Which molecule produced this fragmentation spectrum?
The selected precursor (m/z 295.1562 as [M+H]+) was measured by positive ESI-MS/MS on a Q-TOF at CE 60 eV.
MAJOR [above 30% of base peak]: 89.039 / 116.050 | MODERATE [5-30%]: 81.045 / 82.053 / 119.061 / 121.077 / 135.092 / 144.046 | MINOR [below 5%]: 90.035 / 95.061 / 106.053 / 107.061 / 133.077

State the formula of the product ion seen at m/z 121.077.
C7H9N2+
Which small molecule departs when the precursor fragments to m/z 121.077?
C10H10N2O
Molecular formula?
C17H18N4O
Best-matching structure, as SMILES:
Cc1cc(C#N)ccc1C(=O)NCC1CCc2nccn2C1
